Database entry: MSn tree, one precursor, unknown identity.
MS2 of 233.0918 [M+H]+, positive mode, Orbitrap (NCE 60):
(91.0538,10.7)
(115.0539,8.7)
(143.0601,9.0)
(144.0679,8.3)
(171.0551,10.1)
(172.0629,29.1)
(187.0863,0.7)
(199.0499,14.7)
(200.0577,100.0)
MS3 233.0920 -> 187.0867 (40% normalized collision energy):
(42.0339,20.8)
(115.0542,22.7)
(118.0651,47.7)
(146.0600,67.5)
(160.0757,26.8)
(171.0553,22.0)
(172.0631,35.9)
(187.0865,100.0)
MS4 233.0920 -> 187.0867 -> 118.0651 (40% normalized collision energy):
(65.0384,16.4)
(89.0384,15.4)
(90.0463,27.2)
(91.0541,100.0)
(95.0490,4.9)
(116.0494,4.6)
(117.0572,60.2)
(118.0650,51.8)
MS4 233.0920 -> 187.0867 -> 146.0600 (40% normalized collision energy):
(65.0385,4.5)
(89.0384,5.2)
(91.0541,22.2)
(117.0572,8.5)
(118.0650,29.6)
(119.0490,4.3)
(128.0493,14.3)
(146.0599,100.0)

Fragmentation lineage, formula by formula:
C12H13N2O3+ -(CH2O2)-> C11H11N2O+ -(C2H3N)-> C9H8NO+
{"formula": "C12H12N2O3", "name": "3-(2-methoxyphenyl)-1-methyl-1H-pyrazole-4-carboxylic acid", "smiles": "COc1ccccc1-c1nn(C)cc1C(=O)O"}
